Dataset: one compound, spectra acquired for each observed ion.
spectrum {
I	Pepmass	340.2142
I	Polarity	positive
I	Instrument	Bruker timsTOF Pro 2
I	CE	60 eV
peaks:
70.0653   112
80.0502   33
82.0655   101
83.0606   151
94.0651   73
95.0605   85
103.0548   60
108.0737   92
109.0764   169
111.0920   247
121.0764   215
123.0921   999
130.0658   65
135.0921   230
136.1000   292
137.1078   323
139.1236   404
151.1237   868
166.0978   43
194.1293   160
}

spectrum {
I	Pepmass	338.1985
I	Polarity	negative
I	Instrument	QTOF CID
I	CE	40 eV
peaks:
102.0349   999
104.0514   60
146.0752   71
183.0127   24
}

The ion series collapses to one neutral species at 339.2069 from 340.2142 as [M+H]+, 339.2058 from 338.1985 as [M-H]-.
Neutral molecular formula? C19H25N5O. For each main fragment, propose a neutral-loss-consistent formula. from the [M-H]- precursor, 104.0514 C7H6N-, 102.0349 C7H4N-. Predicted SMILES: CCc1nn(C)c(CC)c1CNC(=O)NC(C)c1ccc(C#N)cc1. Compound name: 1-[1-(4-cyanophenyl)ethyl]-3-[(3,5-diethyl-1-methyl-1H-pyrazol-4-yl)methyl]urea.
